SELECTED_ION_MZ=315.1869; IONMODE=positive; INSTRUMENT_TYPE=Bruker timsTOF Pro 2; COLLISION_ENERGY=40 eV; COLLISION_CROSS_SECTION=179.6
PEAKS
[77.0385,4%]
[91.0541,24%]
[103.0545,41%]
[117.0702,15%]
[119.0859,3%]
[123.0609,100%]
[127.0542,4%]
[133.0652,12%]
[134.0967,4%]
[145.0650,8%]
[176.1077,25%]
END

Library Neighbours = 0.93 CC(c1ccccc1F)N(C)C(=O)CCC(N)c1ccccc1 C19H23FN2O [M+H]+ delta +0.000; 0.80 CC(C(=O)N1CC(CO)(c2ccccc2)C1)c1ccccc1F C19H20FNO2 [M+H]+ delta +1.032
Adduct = [M+H]+
Candidate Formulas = C19H23FN2O (+0.6 ppm), C21H27Cl (-1.6 ppm), C9H21F3N8O (+1.9 ppm), C16H24F2N2O2 (-3.1 ppm); 23 CHNOPSFCl formulas within 10 ppm
Formula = C19H23FN2O
Diagnostic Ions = 91.0541 = benzyl/tropylium, 77.0385 = phenyl
Smiles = CC(c1ccc(F)cc1)N(C)C(=O)CCC(N)c1ccccc1
